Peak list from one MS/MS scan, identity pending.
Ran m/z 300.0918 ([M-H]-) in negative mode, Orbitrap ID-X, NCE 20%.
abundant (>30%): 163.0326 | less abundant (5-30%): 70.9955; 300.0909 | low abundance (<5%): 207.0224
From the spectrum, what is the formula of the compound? C14H15N5OS. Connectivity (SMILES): Cc1nc(-n2cccc2)sc1C(=O)NCCn1cccn1.
